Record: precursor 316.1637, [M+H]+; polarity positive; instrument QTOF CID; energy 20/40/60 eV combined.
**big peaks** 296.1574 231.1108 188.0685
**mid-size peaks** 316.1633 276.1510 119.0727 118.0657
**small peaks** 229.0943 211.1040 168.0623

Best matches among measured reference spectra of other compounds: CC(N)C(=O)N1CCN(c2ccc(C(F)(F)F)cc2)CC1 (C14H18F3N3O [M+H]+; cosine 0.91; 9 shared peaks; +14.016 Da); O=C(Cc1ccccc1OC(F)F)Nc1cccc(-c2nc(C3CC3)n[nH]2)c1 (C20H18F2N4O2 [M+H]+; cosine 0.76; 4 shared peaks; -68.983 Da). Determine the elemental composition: C15H20F3N3O. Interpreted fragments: 296.1574 C15H20F2N3O+, 276.1510 C15H19FN3O+, 231.1108 C11H14F3N2+, 211.1040 C11H13F2N2+, 188.0685 C9H9F3N+, 119.0727 C8H9N+, 118.0657 C8H8N+. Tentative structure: CCC(N)C(=O)N1CCN(c2ccc(C(F)(F)F)cc2)CC1.
